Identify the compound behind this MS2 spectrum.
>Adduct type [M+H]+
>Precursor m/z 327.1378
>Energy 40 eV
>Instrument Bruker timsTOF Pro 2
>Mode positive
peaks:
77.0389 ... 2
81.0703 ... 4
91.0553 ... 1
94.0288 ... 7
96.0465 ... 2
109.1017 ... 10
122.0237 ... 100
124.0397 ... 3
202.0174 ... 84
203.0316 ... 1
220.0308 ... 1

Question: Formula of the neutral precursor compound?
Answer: C15H22N2O4S
Question: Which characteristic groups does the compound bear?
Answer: amide, sulfonamide, furan
Question: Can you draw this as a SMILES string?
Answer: CS(=O)(=O)NCc1ccc(C(=O)NCC2(C3CC3)CCC2)o1
